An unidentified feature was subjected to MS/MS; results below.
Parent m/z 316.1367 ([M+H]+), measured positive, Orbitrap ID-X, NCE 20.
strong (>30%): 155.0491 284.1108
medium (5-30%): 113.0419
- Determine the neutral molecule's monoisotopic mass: 315.1293
- Parent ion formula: C18H22NO2S+
- Give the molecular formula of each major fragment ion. 284.1108 C17H18NOS+; 155.0491 C11H7O+; 113.0419 C6H9S+
- Can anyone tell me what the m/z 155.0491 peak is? C11H7O+
- What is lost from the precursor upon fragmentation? CH4O (methanol) to 284.1108
- Formula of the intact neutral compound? C18H21NO2S
- Equivalents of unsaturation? 9
- Functional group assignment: amide, methoxy, thioether, benzene ring
- Name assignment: N-((4-methoxytetrahydro-2H-thiopyran-4-yl)methyl)-1-naphthamide
- Can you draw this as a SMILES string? COC1(CNC(=O)c2cccc3ccccc23)CCSCC1
